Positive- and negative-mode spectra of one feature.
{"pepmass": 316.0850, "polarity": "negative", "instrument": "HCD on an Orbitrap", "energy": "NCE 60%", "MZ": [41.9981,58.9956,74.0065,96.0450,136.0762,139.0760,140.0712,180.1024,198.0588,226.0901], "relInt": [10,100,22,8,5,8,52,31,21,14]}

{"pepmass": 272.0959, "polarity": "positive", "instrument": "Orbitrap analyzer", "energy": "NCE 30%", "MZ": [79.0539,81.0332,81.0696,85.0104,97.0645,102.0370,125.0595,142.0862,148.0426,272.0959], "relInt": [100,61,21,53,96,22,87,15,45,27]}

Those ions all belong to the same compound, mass 271.0868 from 316.0850 as [M+HCOO]-; 271.0886 from 272.0959 as [M+H]+.
FORMULA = C12H17NO4S
FRAGMENTS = from the [M+H]+ precursor, 125.0595 C7H9O2+, 97.0645 C6H9O+, 85.0104 C4H5S+, 81.0332 C5H5O+, 79.0539 C6H7+
SMILES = O=C(O)C1CC(NC(=O)C2CC3CCC2O3)CS1
